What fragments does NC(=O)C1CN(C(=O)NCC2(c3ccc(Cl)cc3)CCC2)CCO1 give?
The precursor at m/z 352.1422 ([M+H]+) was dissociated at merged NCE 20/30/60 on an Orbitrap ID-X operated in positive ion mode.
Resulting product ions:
# m/e;Abundance;annotation
56.0493;5;C3H6N+
58.0649;10;C3H8N+
86.0597;100;C4H8NO+
102.0547;3;C4H8NO2+
125.0150;16;C7H6Cl+
129.0657;11;C5H9N2O2+
131.0813;76;C5H11N2O2+
174.0874;5;C6H12N3O3+
179.0622;3;C11H12Cl+
307.1209;6;C16H20ClN2O2+
352.1418;16;C17H23ClN3O3+
